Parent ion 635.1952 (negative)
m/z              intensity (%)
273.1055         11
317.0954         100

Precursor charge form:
[2M-H]-
MolecularFormula:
C16H15FN2O4
Instrument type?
Bruker timsTOF Pro 2
Collision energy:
20 eV
CCS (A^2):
229.3
